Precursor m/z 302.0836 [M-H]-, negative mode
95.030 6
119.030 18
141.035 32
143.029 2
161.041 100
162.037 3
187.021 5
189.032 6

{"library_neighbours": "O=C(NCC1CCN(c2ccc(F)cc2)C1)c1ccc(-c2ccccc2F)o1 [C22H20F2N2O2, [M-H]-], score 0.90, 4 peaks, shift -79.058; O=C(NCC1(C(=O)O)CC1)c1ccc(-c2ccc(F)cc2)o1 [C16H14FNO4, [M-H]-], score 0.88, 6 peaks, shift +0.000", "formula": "C16H14FNO4", "precursor_ion": "C16H13FNO4-", "smiles": "c1cc(-c2ccc(F)cc2)oc1C(=O)NC(C(=O)O)C1CC1", "instrument": "Bruker timsTOF Pro 2", "collision_energy": "40 eV", "ccs": "239.5"}
